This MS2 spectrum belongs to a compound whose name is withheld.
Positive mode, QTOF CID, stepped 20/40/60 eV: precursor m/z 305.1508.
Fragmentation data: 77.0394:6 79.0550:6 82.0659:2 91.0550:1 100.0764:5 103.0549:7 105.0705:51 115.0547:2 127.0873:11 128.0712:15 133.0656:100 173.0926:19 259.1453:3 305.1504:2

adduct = [M+H]+
formula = C16H20N2O4
smiles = O=C(CN1CCCC1C(=O)O)NC1CCOc2ccccc21
